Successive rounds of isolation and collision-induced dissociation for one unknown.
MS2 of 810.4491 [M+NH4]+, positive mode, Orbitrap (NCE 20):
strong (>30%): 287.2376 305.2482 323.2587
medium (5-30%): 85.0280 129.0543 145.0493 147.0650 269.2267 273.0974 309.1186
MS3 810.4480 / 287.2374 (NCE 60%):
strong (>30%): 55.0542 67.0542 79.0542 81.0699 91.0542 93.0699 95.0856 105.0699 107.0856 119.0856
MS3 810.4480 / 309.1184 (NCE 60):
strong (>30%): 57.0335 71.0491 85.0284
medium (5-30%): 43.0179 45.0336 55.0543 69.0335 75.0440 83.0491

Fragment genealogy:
C38H68NO17+, minus C18H37NO16 gives C20H31O+
C38H68NO17+, minus C26H47NO8 gives C12H21O9+
Q: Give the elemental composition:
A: C38H64O17
Q: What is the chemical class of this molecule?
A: Terpene glycosides
Q: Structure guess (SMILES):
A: OCC(OC1OC(CO)C(O)C(O)C1O)C1(C)CCC2C(=CCC3C(C)(C)C(OC4OC(CO)C(OC5OC(C)C(O)C(O)C5O)C(O)C4O)CCC23C)C1
